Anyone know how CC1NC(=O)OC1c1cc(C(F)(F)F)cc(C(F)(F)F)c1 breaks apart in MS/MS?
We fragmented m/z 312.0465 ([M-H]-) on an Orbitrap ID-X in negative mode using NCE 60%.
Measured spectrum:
Product m/z = 41.998; 155.010; 175.017; 193.007; 195.023; 213.013; 224.031
rel_int = 1000; 25; 50; 20; 67; 173; 24
ion = CNO-; C8H2F3-; C8H3F4-; C8H2F5-; C8H4F5-; C8H3F6-; C11H5F3NO-
